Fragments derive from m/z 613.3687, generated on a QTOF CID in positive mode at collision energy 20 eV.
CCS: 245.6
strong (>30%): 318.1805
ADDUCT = [2M+Na]+
FORMULA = C15H25N3O3
